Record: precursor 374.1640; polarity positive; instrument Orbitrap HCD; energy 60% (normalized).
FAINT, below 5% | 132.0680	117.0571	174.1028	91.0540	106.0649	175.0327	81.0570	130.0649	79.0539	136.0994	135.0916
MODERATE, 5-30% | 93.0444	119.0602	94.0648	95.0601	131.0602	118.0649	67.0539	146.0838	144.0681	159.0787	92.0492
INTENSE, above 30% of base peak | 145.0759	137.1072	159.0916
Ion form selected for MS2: [M+H]+. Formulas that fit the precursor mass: C18H23N5O2S (-1.4 ppm), C13H26F3N5S2 (-3.9 ppm), C13H27NO11 (-4.5 ppm); 35 CHNOPSFCl formulas within 5 ppm. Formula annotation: C18H23N5O2S. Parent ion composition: C18H24N5O2S+. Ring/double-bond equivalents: 10. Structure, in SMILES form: Cn1nc2c(c1S(=O)(=O)NCCc1nn(C)c3ccccc13)CCCC2.
